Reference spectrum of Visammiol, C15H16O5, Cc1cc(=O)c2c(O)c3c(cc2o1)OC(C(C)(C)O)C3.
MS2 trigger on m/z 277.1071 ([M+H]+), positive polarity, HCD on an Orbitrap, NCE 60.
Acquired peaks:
abundant (>30%)	205.050 [C11H9O4+]
less abundant (5-30%)	137.023 141.018 151.039 165.019 177.055 [C10H9O3+] 189.055 [C11H9O3+] 217.050 [C12H9O4+] 229.050 [C13H9O4+] 243.066 [C14H11O4+]
low abundance (<5%)	55.018 [C3H3O+] 59.049 [C3H7O+] 67.018 [C4H3O+] 123.008 183.029 244.074 [C14H12O4+]
